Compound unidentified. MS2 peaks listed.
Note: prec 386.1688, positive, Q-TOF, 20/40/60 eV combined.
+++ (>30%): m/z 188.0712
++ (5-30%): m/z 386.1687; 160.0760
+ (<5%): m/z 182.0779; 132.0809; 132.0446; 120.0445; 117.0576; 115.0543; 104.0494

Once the [M+H]+ adduct is accounted for, M = 386.1688 - 1.0073 = 385.1615 Da.
Accurate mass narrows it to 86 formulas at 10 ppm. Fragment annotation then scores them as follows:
C18H22F3N3O3 +0.5 ppm, 100%
C16H19N9O3 +1.1 ppm, 100%
C21H21F2N3O2 +3.5 ppm, 100%
In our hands C21H21F2N3O2 and C16H19N9O3 covered the product ions equally; we went with C21H21F2N3O2 (+3.5 ppm, RDBE 12).
Candidate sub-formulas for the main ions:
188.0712 C11H10NO2+, loss of C10H12F2N2
160.0760 C10H10NO+, loss of C11H12F2N2O
Compound: O=C(NC1CCN(c2c(F)cccc2F)C1)c1ccc(N2CCCC2=O)cc1; Formula: C21H21F2N3O2
